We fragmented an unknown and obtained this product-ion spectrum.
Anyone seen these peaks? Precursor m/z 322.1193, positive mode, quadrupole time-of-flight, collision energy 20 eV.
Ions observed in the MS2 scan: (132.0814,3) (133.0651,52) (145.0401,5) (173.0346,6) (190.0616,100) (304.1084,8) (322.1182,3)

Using [M+H]+, the arithmetic 322.1193 - 1.0073 gives 321.1120 Da for M.
Candidate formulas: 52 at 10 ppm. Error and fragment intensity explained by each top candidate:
C11H15N9OS 0.0 ppm, 100%
C15H16FN3O4 -1.4 ppm, 100%
C18H15N3O3 +2.1 ppm, 100%
Equal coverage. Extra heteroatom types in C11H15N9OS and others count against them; C18H15N3O3 stands (+2.1 ppm, RDBE 13).
Explained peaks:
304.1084 C18H14N3O2+, loss of water (H2O)
190.0616 C9H8N3O2+, loss of C9H8O
173.0346 C9H5N2O2+, loss of C9H11NO
145.0401 C8H5N2O+, loss of C10H11NO2
133.0651 C9H9O+, loss of C9H7N3O2
The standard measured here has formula C18H15N3O3 and structure O=C(NC1c2ccccc2CC1O)c1nc2ccccc2c(=O)[nH]1.
